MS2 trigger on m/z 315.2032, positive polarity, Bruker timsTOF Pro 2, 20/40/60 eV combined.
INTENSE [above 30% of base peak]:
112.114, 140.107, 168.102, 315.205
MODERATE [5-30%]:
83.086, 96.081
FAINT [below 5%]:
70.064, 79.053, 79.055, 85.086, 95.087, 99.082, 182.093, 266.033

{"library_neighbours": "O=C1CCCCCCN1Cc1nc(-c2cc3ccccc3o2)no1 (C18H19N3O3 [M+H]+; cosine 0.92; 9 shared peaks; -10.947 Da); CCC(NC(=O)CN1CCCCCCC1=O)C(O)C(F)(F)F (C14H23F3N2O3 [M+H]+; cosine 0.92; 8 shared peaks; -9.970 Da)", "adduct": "[M+Na]+", "candidate_formulas": "C12H29ClN6 (-0.8 ppm), C10H25FN8O (+1.5 ppm), C17H28N2O2 (-3.8 ppm), C10H28N8S (-6.1 ppm), C14H29FN2O3 (-7.7 ppm); 8 CHNOPSFCl formulas within 10 ppm", "formula": "C17H28N2O2", "fragments": "168.102 C9H14NO2+; 140.107 C8H14NO+; 112.114 C7H14N+", "smiles": "C1CCCC2(C1)CC(NC(=O)N1CC3CCC1C3)CCO2"}
